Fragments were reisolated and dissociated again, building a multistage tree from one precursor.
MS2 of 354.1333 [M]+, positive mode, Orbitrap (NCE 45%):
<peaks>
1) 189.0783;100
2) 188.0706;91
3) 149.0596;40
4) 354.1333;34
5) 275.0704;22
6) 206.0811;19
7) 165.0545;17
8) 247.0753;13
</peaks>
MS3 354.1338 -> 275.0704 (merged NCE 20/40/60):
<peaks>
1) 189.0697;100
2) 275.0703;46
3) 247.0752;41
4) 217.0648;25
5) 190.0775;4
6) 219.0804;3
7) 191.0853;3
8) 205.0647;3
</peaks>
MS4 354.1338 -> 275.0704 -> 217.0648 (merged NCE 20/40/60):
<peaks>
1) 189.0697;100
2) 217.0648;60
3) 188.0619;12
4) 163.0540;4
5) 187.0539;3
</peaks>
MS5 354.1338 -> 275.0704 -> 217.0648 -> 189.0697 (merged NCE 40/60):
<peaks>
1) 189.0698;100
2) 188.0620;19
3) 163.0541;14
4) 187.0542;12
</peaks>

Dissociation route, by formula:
C20H20NO5+ -(C2H9NO2)-> C18H11O3+ -(C2H2O2)-> C16H9O+ -(CO)-> C15H9+
1. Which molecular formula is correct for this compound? C20H20NO5+
2. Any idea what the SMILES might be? C[N+]12CCc3cc4c(cc3C1(O)Cc1ccc3c(c1C2)OCO3)OCO4
3. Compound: Hydroprotopine
